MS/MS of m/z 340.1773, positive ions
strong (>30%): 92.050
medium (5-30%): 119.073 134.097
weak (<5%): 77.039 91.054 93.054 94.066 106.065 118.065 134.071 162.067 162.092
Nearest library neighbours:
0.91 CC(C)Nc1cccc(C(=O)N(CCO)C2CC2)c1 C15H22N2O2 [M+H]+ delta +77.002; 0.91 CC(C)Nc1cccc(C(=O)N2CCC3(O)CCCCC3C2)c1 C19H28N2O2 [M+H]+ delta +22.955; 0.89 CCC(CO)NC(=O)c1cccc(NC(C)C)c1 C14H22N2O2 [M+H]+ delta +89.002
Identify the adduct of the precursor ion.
[M+H]+
Formula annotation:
C18H21N5O2
Peak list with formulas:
134.097 C9H12N+, 119.073 C8H9N+, 92.050 C6H6N+
Double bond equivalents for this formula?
11
Top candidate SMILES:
CC(C)Nc1cccc(C(=O)NCCc2nnc(-c3ccco3)[nH]2)c1
Instrument:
Bruker timsTOF Pro 2
Which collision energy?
60 eV
Collision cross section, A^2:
187.9
